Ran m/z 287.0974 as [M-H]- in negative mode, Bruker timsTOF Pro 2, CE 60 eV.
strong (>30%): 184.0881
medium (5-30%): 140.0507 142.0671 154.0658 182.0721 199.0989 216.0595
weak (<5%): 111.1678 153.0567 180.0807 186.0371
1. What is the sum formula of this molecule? C14H16N4OS
2. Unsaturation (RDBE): 9
3. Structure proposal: CC(Sc1n[nH]c(-c2ccc3c(c2)CCC3)n1)C(N)=O
